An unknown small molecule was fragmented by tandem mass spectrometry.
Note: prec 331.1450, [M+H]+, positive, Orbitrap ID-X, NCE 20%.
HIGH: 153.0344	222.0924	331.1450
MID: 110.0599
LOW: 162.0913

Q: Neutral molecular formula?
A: C18H19FN2O3
Q: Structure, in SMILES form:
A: COc1ccc(C(=O)N2CCC(Oc3ccc(C)cn3)C2)cc1F
